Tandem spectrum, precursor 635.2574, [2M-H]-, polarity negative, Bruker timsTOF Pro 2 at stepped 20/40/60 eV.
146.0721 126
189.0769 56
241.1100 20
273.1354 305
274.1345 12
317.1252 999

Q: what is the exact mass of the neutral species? 318.1328
Composition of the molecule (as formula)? C15H18N4O4
Ring/double-bond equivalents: 9
Putative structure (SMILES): COC1(C(=O)O)CCN(C(=O)c2cnc3c(c2)c(C)nn3C)C1
